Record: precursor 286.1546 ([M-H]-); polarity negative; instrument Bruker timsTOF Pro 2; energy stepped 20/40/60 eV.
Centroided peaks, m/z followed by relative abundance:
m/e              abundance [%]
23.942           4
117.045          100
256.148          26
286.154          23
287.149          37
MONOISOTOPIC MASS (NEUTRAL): 287.1634
Formula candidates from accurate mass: C9H18FN9O (+0.1 ppm), C8H22FN5O5 (+4.8 ppm), C16H21N3O2 (-5.2 ppm), C13H22FN3O3 (-9.2 ppm); 15 CHNOPSFCl formulas within 10 ppm
Neutral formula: C16H21N3O2
So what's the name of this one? (4-ethyl-1-{1H-pyrrolo[2,3-b]pyridine-6-carbonyl}piperidin-4-yl)methanol
Top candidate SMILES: CCC1(CO)CCN(C(=O)c2ccc3cc[nH]c3n2)CC1
